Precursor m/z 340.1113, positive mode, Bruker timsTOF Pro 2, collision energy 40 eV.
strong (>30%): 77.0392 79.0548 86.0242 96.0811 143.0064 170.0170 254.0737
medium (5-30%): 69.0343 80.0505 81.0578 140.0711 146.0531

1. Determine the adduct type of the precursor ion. [M+H]+
2. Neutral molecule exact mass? 339.1037
3. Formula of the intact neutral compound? C17H19ClFNO3
4. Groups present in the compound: amide; alcohol; benzene ring; aryl fluoride; aryl chloride
5. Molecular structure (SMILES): C1(C2(O)CN(C(=O)C3CCOC3c3ccc(Cl)c(F)c3)C2)CC1
6. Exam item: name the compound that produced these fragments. 1-[(2R,3R)-2-(4-chloro-3-fluorophenyl)oxolane-3-carbonyl]-3-cyclopropylazetidin-3-ol
